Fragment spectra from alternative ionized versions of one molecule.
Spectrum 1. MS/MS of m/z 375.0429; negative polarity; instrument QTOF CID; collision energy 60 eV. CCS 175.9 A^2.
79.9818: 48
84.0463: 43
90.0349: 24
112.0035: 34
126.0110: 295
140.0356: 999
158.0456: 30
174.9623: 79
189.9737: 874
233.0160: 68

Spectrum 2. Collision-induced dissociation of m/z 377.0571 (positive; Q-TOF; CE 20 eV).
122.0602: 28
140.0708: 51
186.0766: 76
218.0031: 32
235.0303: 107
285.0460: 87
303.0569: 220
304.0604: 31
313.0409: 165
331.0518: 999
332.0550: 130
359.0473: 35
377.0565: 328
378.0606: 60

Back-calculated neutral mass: 376.0502 from 375.0429 as [M-H]-, 376.0498 from 377.0571 as [M+H]+.
{"formula": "C14H17ClN2O6S", "fragments": "from the [M-H]- precursor, 233.0160 C8H10ClN2O2S-; 189.9737 C6H5ClNO2S-; 174.9623 C6H4ClO2S-; 140.0356 C6H6NO3-; 79.9818 H2NO2S-", "smiles": "O=C(O)C1CCC(C(=O)NCCNS(=O)(=O)c2cccc(Cl)c2)O1"}
